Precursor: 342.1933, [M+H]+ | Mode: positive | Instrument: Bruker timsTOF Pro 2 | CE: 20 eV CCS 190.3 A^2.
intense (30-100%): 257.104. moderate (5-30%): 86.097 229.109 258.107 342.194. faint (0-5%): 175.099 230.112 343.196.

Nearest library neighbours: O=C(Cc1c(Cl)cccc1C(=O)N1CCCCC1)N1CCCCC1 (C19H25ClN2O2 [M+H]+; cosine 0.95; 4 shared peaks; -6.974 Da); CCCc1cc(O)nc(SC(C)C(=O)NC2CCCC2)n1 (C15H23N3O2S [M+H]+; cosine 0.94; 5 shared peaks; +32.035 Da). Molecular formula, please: C18H23N5O2. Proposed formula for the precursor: C18H24N5O2+. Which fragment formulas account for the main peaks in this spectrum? 257.104 C13H13N4O2+; 229.109 C12H13N4O+; 175.099 C9H11N4+; 86.097 C5H12N+. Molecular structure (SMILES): O=C1CC(C(=O)Nc2nnc(-c3ccc(C)cc3)[nH]2)CN1CC(C)C.
